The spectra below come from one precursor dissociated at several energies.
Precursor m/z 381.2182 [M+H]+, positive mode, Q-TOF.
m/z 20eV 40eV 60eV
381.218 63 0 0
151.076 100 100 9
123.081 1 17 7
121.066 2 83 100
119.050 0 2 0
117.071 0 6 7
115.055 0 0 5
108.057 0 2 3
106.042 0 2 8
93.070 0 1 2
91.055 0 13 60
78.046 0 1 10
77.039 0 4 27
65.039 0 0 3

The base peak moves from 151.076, C9H11O2+, at the lowest energy to 121.066, C8H9O+, at the highest.
fragments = 151.076 C9H11O2+; 123.081 C8H11O+; 121.066 C8H9O+; 91.055 C7H7+; 78.046 C6H6+; 77.039 C6H5+
formula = C23H28N2O3
smiles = COc1ccc(OC)c(CN2CCN(C(=O)C3(c4ccccc4)CC3)CC2)c1
name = 1-[(2,5-dimethoxyphenyl)methyl]-4-(1-phenylcyclopropanecarbonyl)piperazine
